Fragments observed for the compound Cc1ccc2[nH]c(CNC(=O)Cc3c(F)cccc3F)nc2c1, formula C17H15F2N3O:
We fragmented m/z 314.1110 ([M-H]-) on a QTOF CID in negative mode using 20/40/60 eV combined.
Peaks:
big peaks [> 30 %]:
150.036, 160.088, 294.105
mid-size peaks [5–30 %]:
127.037, 131.061, 144.070, 149.029, 162.037, 186.067
small peaks [≤ 5 %]:
102.035, 314.110
